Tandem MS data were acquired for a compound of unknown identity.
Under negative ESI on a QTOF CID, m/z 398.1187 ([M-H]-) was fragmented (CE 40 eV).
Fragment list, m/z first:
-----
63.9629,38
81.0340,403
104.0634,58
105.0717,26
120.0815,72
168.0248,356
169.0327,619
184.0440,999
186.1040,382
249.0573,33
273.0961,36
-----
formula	C20H21N3O4S
smiles	Cc1cc(S(=O)(=O)Nc2ccn(C(C)c3ccccc3)n2)cc(C(=O)O)c1C
name	2,3-dimethyl-5-{[1-(1-phenylethyl)-1H-pyrazol-3-yl]sulfamoyl}benzoic acid
